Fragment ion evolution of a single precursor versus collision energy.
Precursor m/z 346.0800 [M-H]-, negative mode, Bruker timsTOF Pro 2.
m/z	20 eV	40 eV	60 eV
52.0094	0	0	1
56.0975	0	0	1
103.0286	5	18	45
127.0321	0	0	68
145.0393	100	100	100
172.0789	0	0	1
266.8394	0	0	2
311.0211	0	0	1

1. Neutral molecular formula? C17H12F3N3O2
2. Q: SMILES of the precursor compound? O=C(NC(c1ccccc1)C(F)(F)F)c1cc(-c2cccnc2)on1
